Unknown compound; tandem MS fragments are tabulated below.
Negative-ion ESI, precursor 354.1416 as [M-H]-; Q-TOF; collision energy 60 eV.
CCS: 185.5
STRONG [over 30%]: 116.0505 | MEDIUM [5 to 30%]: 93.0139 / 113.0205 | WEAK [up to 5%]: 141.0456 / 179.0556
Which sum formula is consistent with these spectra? C20H19F2N3O
Give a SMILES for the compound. Cc1cc(C#N)ccc1C(=O)NC1CCN(C)C1c1ccc(F)c(F)c1
